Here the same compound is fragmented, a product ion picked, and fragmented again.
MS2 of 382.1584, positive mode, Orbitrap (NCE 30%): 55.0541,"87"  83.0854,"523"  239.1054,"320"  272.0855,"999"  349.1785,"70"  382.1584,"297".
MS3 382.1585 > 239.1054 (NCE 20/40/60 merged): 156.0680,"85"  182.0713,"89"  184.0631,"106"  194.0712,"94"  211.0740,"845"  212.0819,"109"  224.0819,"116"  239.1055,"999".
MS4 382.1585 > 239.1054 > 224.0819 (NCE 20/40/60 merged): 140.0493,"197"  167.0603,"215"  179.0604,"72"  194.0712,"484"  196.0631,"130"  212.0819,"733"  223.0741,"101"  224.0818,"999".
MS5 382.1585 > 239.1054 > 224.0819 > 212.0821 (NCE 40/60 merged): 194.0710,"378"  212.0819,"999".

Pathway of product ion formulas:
C21H24N3O2S+ -(C7H11OS)-> C14H13N3O+ -(CH3)-> C13H10N3O+ -(C)-> C12H10N3O+
{"adduct": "[M+H]+", "formula": "C21H23N3O2S", "smiles": "CCN1C(=O)c2cccnc2Sc2cc(NC(=O)C3CCCCC3)ccc21", "name": "N-(6-ETHYL-5-OXO-5,6-DIHYDROPYRIDO[2,3-B][1,5]BENZOTHIAZEPIN-9-YL)CYCLOHEXANECARBOXAMIDE"}
